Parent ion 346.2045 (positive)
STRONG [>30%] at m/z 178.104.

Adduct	[M+H]+
Formula	C18H24FN5O
Smiles	Fc1cccc(C2CCCN2Cc2nnnn2CC2CCOCC2)c1
Instrument	Bruker timsTOF Pro 2
Collision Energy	20 eV
Ccs	183.7
